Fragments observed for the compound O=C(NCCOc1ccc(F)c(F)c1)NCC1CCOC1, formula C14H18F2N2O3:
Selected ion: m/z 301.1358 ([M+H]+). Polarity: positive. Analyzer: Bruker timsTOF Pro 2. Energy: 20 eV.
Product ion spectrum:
83.049 4 C5H7O+
85.065 6 C5H9O+
102.092 61 C5H12NO+
171.113 4 C8H15N2O2+
174.073 100 C8H10F2NO+
301.137 59 C14H19F2N2O3+
Collision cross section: 168.4
